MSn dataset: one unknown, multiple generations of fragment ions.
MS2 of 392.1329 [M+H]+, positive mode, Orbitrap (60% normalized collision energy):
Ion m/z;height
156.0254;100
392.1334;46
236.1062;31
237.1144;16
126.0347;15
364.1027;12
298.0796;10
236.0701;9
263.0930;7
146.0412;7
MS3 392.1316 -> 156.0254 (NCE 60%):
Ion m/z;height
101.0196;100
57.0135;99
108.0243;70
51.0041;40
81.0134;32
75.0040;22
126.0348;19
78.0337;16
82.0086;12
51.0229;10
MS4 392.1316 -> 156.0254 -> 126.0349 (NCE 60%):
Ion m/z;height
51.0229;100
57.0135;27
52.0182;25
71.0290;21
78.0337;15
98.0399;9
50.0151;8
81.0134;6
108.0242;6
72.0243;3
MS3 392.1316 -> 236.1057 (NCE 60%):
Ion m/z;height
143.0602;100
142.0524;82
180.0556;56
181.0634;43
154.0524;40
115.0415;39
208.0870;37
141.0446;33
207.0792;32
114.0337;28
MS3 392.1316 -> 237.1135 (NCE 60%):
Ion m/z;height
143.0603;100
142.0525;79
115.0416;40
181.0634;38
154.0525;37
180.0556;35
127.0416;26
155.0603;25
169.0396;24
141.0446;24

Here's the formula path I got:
C21H16F2N5O+ -(C14H12N4)-> C7H4F2NO+
C21H16F2N5O+ -(C7H4F2NO)-> C14H12N4+
C21H16F2N5O+ -(C7H3F2NO)-> C14H13N4+
Formula: C21H15F2N5O
Smiles: Nc1ccc(F)c(C(=O)c2c[nH]c3ncc(-c4cnc(C5CC5)nc4)cc23)c1F
